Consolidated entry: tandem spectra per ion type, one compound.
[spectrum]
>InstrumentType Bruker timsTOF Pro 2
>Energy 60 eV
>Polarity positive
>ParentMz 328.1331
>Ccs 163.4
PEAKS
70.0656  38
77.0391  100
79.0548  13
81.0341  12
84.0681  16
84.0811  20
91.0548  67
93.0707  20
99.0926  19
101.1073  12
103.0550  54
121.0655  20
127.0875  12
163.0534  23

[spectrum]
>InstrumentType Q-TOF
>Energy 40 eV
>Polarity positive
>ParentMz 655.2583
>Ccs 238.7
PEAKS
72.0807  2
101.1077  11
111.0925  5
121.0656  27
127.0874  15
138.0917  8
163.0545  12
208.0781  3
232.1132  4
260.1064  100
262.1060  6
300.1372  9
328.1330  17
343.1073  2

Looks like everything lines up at 327.1258 from 328.1331 as [M+H]+; 327.1255 from 655.2583 as [2M+H]+ neutral.
Write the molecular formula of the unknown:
C14H21N3O4S
Identify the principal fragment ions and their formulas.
from the [2M+H]+ precursor, 300.1372 C13H22N3O3S+, 260.1064 C10H18N3O3S+, 127.0874 C6H11N2O+, 121.0656 C8H9O+, 101.1077 C5H13N2+
SMILES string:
CCC1C(=O)NCCN1S(=O)(=O)N1CCCC1c1ccco1
